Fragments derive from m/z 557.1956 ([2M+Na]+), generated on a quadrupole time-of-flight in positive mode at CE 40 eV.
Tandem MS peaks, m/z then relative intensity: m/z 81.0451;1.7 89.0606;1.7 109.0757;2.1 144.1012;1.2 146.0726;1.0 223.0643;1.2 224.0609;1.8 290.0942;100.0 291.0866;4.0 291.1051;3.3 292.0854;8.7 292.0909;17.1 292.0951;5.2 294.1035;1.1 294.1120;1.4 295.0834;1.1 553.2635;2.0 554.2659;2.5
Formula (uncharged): C14H18ClNO2. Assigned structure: O=C(Cc1ccc(Cl)cc1)N1CCCC(CO)C1.
